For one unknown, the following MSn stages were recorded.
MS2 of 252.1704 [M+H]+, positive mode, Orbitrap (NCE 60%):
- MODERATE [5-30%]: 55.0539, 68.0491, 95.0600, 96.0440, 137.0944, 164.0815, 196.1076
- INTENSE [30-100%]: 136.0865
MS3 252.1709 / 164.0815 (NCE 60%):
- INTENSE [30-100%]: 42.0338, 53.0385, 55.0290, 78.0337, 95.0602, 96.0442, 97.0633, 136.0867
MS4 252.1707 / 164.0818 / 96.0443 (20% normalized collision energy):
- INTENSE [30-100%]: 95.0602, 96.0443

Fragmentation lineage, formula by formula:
C13H22N3O2+, minus C5H12O gives C8H10N3O+
FORMULA: C13H21N3O2
SMILES: n1nc2n(c1CC(C)(C)C)CC(C(=O)OC)CC2
